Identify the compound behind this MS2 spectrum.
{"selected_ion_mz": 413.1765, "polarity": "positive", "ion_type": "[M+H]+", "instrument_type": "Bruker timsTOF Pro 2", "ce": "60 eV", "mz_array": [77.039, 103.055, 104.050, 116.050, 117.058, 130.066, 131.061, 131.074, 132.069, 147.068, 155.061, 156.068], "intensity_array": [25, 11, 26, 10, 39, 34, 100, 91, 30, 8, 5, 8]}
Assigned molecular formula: C20H24N6O2S. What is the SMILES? CCN(CC)S(=O)(=O)c1ccc2c(c1)CCN2Cc1nnnn1-c1ccccc1.
